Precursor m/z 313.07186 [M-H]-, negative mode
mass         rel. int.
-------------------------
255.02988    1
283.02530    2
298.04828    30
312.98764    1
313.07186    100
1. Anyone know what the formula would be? C17H14O6
2. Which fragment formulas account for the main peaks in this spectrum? 298.04828 C16H10O6-
3. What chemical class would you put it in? Phenylpropanoids and polyketides / Flavonoids
4. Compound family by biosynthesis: Shikimates and Phenylpropanoids; Flavonoids; Flavonols
5. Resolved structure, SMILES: COc1ccc(-c2oc3cc(O)cc(O)c3c(=O)c2OC)cc1
6. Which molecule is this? Ermanin
7. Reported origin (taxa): Tanacetum microphyllum, Agnorhiza bolanderi, Zingiber zerumbet and 6 more
8. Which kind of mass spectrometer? Orbitrap ID-X
9. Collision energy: NCE 20
